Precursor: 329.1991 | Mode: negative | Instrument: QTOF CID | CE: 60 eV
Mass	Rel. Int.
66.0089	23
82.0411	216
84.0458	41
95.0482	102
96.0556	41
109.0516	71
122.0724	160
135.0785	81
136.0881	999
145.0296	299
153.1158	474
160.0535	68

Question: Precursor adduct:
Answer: [M-H]-
Question: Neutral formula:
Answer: C18H26N4O2
Question: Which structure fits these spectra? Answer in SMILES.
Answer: COc1cccc(C(C)CC(=O)NC(c2nnc(C)[nH]2)C(C)C)c1
